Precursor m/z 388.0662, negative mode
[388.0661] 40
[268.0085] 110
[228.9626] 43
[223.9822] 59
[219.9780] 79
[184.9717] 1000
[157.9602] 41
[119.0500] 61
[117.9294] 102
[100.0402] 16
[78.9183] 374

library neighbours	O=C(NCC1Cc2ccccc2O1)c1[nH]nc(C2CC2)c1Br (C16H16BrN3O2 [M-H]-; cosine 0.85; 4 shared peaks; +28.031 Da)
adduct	[M-H]-
formula	C18H20BrN3O2
precursor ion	C18H19BrN3O2-
smiles	CC1CN(C(=O)c2[nH]nc(C3CC3)c2Br)CC(c2ccccc2)O1
instrument	Bruker timsTOF Pro 2
collision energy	40 eV
ccs	266.4
